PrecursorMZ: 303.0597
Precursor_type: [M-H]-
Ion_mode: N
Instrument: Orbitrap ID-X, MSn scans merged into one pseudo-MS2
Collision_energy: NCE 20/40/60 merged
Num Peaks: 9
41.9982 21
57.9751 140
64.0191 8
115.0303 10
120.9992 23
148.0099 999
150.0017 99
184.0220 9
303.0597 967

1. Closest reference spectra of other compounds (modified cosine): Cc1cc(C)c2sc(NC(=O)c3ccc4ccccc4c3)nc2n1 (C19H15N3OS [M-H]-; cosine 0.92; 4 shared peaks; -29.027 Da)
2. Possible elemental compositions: C18H12N2OS (-0.2 ppm), C10H22ClO4PS (+1.6 ppm), C7H12ClF3N6O2 (+2.4 ppm), C14H15ClF2O3 (-2.6 ppm); 33 CHNOPSFCl formulas within 5 ppm
3. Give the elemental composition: C18H12N2OS
4. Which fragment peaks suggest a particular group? 41.9982 = cyanate
5. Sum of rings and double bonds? 14
6. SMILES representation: O=C(Nc1nc2ccccc2s1)c1ccc2ccccc2c1
